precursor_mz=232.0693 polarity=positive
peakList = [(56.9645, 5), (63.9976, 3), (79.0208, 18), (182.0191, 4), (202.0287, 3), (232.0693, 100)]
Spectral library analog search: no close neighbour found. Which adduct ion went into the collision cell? [M+Na]+. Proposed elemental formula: C9H11N3O3. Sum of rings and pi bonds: 6. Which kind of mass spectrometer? Orbitrap ID-X. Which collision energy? merged NCE 20/30/60.
